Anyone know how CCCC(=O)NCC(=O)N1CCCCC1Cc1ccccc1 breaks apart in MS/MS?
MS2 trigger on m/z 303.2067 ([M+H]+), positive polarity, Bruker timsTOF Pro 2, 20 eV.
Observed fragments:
#;mass/charge;Rel. Int. %;assignment
1;100.0763;2;C5H10NO+
2;128.0710;5;C6H10NO2+
3;176.1439;100;C12H18N+
4;233.1652;26;C14H21N2O+
5;285.1970;3;C18H25N2O+
6;303.2079;7;C18H27N2O2+
